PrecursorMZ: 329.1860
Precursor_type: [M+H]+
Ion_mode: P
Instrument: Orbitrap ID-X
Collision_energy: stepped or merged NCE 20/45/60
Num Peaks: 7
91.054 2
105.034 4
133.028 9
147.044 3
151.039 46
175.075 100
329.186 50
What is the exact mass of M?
328.1787
The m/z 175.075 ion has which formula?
C11H11O2+
Which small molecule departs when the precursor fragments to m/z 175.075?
C8H14N2O
Key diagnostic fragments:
105.034 = benzoyl
Anyone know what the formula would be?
C19H24N2O3
Q: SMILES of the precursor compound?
CC1(C)COc2c(C(=O)N3CCC4(CC3)CNC(=O)C4)cccc21
State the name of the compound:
8-(3,3-dimethyl-2,3-dihydro-1-benzofuran-7-carbonyl)-2,8-diazaspiro[4.5]decan-3-one
